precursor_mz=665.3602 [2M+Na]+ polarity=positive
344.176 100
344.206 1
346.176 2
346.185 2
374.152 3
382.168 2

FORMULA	C17H24FN3O2
INSTRUMENT	Bruker timsTOF Pro 2
COLLISION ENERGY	40 eV
CCS	246.4
